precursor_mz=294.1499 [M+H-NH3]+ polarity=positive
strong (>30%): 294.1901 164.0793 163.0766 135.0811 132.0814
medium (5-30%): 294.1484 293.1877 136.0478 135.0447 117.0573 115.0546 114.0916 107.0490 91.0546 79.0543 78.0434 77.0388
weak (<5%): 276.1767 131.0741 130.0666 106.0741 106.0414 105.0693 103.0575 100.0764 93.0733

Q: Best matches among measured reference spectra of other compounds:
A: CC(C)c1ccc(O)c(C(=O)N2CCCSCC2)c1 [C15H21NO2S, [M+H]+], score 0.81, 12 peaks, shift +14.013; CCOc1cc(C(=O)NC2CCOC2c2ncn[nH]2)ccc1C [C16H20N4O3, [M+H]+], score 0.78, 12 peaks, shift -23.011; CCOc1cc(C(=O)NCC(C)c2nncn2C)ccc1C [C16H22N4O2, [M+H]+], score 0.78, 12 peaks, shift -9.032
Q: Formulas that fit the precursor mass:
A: C19H22N2O2 (+3.4 ppm), C16H26ClF3 (+5.4 ppm), C14H23ClN6 (+6.1 ppm), C14H22F4N2O (+7.6 ppm), C16H23F5 (-9.1 ppm); 26 CHNOPSFCl formulas within 10 ppm
Q: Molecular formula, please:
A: C19H22N2O2
Q: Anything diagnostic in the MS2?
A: 107.0490 = hydroxybenzyl, 91.0546 = benzyl/tropylium, 77.0388 = phenyl
Q: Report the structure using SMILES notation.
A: COc1ccc(CC(=O)NC2Cc3ccccc3C2N)c(C)c1
Q: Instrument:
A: Bruker timsTOF Pro 2
Q: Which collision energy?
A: 20/40/60 eV combined
Q: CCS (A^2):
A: 180.7
